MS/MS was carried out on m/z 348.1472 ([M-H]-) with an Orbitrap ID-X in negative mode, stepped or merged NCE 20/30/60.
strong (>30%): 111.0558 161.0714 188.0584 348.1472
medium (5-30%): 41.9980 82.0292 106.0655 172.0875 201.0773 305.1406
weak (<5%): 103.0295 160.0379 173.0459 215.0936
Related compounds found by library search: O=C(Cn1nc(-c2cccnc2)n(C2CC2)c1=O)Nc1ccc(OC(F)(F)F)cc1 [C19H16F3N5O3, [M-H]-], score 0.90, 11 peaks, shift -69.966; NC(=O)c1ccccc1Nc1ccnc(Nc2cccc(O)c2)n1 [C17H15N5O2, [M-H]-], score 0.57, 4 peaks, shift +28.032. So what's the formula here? C19H19N5O2. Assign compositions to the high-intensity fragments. 201.0773 C10H9N4O-; 106.0655 C7H8N-; 41.9980 CNO-. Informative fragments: 41.9980 = cyanate. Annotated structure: C1CC1n1c(-c2cccnc2)nn(CC(=O)Nc2ccccc2C)c1=O.
